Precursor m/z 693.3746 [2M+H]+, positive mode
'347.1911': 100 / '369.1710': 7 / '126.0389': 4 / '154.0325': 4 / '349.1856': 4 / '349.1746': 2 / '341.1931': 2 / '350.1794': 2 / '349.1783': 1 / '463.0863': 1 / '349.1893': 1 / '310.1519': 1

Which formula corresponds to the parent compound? C18H26N4OS. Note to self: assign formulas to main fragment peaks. 347.1911 C18H27N4OS+; 154.0325 C7H8NOS+. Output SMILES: CC(C)c1ncsc1C(=O)N1CCC(CCCn2ccnc2)CC1. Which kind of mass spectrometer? Bruker timsTOF Pro 2. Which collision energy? stepped 20/40/60 eV.
